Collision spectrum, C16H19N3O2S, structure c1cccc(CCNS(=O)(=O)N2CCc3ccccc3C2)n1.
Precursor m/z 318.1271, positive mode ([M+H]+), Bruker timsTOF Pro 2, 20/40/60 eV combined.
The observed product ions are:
          mz    Intensity   assignment
     78.0350            3       C5H4N+
     92.0510            3       C6H6N+
     93.0583           13       C6H7N+
     94.0658            4       C6H8N+
    106.0661           17       C7H8N+
    121.0769           19      C7H9N2+
    134.0974           14      C9H12N+
    185.0389          100
    318.1279            2 C16H20N3O2S+
Ion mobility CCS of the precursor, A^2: 172.0
